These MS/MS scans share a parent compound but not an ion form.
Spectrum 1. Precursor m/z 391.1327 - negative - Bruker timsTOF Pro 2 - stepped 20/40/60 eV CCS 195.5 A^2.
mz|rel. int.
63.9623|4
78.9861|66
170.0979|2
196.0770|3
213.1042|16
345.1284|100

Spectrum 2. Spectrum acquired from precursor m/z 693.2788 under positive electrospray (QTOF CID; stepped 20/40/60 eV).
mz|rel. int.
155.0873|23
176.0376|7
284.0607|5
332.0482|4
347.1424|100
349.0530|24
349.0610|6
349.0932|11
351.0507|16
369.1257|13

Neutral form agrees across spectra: 346.1345 from 391.1327 as [M+HCOO]-, 346.1358 from 693.2788 as [2M+H]+.
1. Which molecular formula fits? C18H22N2O3S
2. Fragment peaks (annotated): from the [M+HCOO]- precursor, 345.1284 C18H21N2O3S-, 213.1042 C13H13N2O-, 78.9861 CH3O2S-, 63.9623 O2S-
3. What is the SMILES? CC(NC(=O)N1CCC(S(C)(=O)=O)C1)c1ccc2ccccc2c1
